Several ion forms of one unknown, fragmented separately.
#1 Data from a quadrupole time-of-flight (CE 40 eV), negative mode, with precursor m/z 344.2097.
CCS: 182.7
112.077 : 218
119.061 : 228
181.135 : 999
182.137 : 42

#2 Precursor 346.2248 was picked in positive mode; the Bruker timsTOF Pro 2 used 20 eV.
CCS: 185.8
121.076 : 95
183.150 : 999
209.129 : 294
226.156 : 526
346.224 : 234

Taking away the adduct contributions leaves 345.2170 from 344.2097 as [M-H]-; 345.2175 from 346.2248 as [M+H]+.
What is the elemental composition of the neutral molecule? C18H27N5O2. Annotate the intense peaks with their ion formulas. from the [M-H]- precursor, 181.135 C10H17N2O-; 119.061 C7H7N2-; 112.077 C6H10NO-. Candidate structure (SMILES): O=C(NCC1CC1)C1CCCN(C(=O)NC2CCCc3cn[nH]c32)C1.
